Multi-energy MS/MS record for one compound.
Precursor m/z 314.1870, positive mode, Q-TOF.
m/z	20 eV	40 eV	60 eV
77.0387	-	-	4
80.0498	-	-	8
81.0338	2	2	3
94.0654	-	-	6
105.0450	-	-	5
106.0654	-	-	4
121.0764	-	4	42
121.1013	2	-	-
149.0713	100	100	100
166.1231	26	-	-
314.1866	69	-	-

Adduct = [M+H]+
Fragments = 166.1231 C10H16NO+; 149.0713 C8H9N2O+; 121.0764 C7H9N2+
Formula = C18H23N3O2
Smiles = Cc1ccc(NC(=O)N2CCCCCC2c2ccco2)c(C)n1
